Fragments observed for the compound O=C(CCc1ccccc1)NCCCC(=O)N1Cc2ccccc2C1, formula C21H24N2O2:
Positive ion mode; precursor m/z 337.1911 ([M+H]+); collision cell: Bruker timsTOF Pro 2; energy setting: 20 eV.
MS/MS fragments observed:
abundant: m/z 86.060, 120.081, 187.124, 188.107, 337.192
less abundant: m/z 87.044, 205.134, 218.118
low abundance: m/z 105.070
Ion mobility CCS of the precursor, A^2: 183.4
